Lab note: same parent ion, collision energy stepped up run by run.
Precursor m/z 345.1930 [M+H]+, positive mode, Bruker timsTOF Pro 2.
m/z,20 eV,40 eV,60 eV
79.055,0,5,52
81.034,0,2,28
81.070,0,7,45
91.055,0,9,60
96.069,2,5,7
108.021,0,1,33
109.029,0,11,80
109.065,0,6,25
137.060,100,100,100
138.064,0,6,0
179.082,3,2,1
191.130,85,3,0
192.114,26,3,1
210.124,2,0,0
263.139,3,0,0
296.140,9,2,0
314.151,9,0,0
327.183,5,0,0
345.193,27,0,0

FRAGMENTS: 192.114 C10H14N3O+, 191.130 C10H15N4+, 137.060 C8H9O2+, 109.065 C7H9O+, 109.029 C6H5O2+, 91.055 C7H7+, 81.070 C6H9+, 81.034 C5H5O+
FORMULA: C18H24N4O3
SMILES: CCCc1occc1C(=O)NC1CCC(=O)N(C)C1c1ccnn1C
